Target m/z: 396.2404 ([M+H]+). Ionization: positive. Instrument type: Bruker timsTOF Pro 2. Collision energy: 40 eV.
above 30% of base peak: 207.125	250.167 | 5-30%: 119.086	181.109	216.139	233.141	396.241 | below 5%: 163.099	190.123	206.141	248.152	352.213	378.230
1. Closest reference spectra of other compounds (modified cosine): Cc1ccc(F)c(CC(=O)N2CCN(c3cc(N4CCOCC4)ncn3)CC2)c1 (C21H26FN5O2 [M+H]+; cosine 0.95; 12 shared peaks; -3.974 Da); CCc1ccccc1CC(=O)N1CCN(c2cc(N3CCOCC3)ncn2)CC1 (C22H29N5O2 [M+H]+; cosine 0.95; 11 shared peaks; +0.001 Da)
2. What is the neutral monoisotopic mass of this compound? 395.2321
3. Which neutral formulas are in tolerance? C13H31FN9O2P (+2.2 ppm), C22H29N5O2 (+2.5 ppm), C18H37NO6S (-2.6 ppm), C16H31F2N5O4 (-3.3 ppm); 37 CHNOPSFCl formulas within 10 ppm
4. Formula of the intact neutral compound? C22H29N5O2
5. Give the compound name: 2-(3-ethylphenyl)-1-{4-[6-(morpholin-4-yl)pyrimidin-4-yl]piperazin-1-yl}ethan-1-one
6. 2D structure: C1CN(c2cc(N3CCN(C(=O)Cc4cccc(CC)c4)CC3)ncn2)CCO1
